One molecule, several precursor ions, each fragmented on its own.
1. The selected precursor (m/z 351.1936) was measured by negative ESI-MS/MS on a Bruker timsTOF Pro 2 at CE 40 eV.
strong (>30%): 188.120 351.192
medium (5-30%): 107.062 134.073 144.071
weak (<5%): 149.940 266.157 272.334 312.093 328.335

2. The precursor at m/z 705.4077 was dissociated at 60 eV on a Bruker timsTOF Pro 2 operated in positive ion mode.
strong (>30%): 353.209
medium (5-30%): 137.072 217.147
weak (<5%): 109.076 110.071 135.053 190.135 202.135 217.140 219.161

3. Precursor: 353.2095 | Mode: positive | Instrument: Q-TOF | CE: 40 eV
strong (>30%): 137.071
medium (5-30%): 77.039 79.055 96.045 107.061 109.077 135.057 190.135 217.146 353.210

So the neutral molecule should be 352.2009 from 351.1936 as [M-H]-; 352.2002 from 705.4077 as [2M+H]+; 352.2022 from 353.2095 as [M+H]+.
{"formula": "C19H24N6O", "fragments": "from the [M+H]+ precursor, 217.146 C12H17N4+; 137.071 C7H9N2O+; 135.057 C7H7N2O+; 109.077 C6H9N2+; 77.039 C6H5+", "smiles": "O=C(c1cc(C)nnc1C)N1CC(c2nc(C3CC3)n[nH]2)C(C2CC2)C1"}
